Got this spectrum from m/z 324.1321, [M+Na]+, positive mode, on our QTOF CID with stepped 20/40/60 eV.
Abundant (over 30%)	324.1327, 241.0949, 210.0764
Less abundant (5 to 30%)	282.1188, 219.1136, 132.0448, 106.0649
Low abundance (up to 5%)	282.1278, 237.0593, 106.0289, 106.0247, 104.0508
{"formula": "C16H19N3O3", "smiles": "Cc1cc(CNc2cccc(C(=O)N3CCOCC3)c2)no1"}
